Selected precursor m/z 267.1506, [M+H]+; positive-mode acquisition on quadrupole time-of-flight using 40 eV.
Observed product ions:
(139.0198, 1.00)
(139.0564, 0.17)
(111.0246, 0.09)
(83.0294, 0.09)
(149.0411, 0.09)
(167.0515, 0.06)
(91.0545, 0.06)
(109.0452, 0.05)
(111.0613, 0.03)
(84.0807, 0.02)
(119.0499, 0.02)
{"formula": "C14H19FN2O2", "smiles": "CCOc1c(F)cccc1C(=O)N1CCCC(N)C1"}
